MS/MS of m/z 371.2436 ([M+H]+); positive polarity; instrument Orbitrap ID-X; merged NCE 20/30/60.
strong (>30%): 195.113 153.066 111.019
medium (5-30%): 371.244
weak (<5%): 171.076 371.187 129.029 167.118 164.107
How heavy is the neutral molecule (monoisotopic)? 370.2369. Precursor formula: C21H31N4O2+. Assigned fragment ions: 195.113 C10H15N2O2+; 153.066 C7H9N2O2+. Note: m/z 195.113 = C10H15N2O2+. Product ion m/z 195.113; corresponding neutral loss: C11H16N2. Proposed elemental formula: C21H30N4O2. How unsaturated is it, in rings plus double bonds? 9. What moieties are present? amide; tertiary amine; benzene ring; piperazine; pyrazole. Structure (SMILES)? CCCOc1nn(CCC)cc1C(=O)N1CCN(Cc2ccccc2)CC1.
